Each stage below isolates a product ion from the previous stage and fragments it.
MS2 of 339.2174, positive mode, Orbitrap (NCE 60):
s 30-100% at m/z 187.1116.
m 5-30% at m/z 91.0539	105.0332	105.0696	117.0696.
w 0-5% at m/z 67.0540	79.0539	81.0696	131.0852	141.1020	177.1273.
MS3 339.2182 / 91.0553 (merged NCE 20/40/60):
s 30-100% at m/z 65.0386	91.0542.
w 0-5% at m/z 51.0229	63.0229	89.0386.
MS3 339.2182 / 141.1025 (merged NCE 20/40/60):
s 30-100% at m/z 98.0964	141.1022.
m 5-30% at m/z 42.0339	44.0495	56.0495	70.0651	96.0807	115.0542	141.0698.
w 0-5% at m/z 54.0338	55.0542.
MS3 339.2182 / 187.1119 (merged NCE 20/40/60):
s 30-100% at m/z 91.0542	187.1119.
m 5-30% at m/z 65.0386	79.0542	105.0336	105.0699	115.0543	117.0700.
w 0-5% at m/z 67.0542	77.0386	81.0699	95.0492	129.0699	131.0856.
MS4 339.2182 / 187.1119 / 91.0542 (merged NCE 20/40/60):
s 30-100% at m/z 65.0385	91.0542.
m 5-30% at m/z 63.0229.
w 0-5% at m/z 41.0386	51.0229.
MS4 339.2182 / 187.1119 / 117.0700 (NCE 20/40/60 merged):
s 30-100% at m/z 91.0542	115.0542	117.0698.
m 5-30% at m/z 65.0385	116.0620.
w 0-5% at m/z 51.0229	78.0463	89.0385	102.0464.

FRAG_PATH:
C20H27N4O+, minus C7H12N4 gives C13H15O+, minus C6H8O gives C7H7+
C20H27N4O+, minus C7H12N4 gives C13H15O+, minus C4H6O gives C9H9+
1. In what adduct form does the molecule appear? [M+H]+
2. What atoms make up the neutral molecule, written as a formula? C20H26N4O
3. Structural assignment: C1CCCCC1c1ccc(C(=O)N2CCCC(n3ccnn3)C2)cc1
